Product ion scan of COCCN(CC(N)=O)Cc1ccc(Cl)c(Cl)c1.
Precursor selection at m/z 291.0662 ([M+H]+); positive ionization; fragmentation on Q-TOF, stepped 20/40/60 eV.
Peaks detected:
[89.0388, 9] C7H5+
[122.9999, 20] C7H4Cl+
[158.9768, 100] C7H5Cl2+
[246.0456, 28] C11H14Cl2NO+
[291.0675, 8] C12H17Cl2N2O2+
Ion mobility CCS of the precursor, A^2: 163.3
